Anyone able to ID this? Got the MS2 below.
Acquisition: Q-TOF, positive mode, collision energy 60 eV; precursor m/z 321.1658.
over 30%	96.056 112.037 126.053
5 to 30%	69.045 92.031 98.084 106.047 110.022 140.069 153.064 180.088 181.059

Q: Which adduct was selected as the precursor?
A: [M+H]+
Q: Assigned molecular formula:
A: C12H19F3N6O
Q: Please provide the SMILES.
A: Cn1cnc(CNC(=O)N2CCCN(CC(F)(F)F)CC2)n1
